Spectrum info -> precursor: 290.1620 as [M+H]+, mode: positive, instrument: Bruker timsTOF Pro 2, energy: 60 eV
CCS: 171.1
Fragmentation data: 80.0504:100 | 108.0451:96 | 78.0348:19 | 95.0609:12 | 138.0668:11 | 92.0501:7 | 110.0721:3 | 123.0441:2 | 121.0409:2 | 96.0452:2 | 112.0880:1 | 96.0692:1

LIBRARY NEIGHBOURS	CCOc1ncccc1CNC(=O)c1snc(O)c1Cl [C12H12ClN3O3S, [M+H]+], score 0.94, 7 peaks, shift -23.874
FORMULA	C14H19N5O2
PRECURSOR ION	C14H20N5O2+
FRAGMENTS	138.0668 C6H8N3O+, 108.0451 C6H6NO+, 95.0609 C5H7N2+, 80.0504 C5H6N+, 78.0348 C5H4N+
SMILES	CCOc1ncccc1CNC(=O)Nc1c(C)n[nH]c1C
